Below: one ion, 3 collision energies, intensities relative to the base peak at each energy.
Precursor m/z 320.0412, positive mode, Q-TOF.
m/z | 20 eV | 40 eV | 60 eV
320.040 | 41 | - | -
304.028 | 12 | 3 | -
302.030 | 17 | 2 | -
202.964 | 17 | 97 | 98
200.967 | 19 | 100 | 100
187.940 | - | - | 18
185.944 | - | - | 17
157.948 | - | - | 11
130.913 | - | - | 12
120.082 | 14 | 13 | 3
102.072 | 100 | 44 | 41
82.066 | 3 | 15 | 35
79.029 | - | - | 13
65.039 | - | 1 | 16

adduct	[M+H]+
formula	C11H15BrFN3O2
name	[(2S,4S)-1-(4-bromo-3-ethyl-1H-pyrazole-5-carbonyl)-4-fluoropyrrolidin-2-yl]methanol
smiles	CCc1n[nH]c(C(=O)N2CC(F)CC2CO)c1Br
